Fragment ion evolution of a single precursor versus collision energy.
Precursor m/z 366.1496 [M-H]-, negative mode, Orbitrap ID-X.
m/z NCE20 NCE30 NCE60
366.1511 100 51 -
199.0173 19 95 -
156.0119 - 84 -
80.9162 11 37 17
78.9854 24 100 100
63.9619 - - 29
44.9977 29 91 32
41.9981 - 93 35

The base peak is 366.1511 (C17H24N3O4S-) when the collision energy is low and 78.9854 (CH3O2S-) when it is high.
{"formula": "C17H25N3O4S", "smiles": "CC(C)CNC(=O)C1CCN(C(=O)c2ccc(S(C)(=O)=O)nc2)CC1"}
